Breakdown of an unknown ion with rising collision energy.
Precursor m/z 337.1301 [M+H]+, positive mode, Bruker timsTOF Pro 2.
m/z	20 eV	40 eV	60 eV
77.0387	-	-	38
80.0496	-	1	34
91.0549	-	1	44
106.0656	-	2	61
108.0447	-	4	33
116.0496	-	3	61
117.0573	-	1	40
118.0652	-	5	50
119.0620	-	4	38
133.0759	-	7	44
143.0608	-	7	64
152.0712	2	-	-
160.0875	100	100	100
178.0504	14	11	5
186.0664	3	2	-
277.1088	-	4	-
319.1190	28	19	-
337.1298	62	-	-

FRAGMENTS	319.1190 C18H15N4O2+, 178.0504 C9H8NO3+, 160.0875 C9H10N3+, 143.0608 C9H7N2+, 133.0759 C8H9N2+, 118.0652 C8H8N+, 117.0573 C8H7N+, 116.0496 C8H6N+
FORMULA	C18H16N4O3
SMILES	CC(=O)Nc1ccc(O)c(C(=O)Nc2ccn(-c3ccccc3)n2)c1
